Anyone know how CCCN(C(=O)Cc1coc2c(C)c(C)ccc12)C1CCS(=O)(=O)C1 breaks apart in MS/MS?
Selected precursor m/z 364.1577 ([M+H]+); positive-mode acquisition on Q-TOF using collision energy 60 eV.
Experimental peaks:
91.0548	31
115.0548	17	C9H7+
116.0624	30	C9H8+
128.0623	3	C10H8+
129.0704	9	C10H9+
131.0859	19	C10H11+
159.0808	100	C11H11O+
198.0927	2	C13H12NO+
